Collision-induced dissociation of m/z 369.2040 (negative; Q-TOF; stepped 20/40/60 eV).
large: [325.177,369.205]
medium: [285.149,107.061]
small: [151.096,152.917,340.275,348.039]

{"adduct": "[M-H]-", "neutral_mass": "370.2117", "formula": "C19H26N6O2", "fragments": "325.177 C17H21N6O-; 285.149 C14H17N6O-; 107.061 C6H7N2-", "rdbe": "10", "smiles": "CC1Cc2c(C(=O)N3CCC(c4nncn4C4CC4)CC3)n[nH]c2C(C)O1"}
